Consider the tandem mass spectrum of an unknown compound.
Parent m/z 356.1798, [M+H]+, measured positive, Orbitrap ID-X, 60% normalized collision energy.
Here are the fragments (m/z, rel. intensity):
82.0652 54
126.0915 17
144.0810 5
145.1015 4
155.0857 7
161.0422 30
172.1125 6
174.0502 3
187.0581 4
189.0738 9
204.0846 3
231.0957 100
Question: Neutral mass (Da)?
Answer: 355.1718
Question: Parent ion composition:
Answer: C20H26N3OS+
Question: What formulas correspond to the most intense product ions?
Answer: 231.0957 C13H15N2S+, 126.0915 C7H12NO+, 82.0652 C5H8N+
Question: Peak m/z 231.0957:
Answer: C13H15N2S+
Question: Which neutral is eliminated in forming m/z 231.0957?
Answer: C7H11NO
Question: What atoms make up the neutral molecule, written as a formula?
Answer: C20H25N3OS
Question: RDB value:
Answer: 10
Question: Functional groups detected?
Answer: amide, secondary amine, benzene ring, pyrrolidine, thiazole
Question: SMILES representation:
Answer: Cc1sc(NC(=O)CCC2CCNC2)nc1-c1ccc2c(c1)CCC2
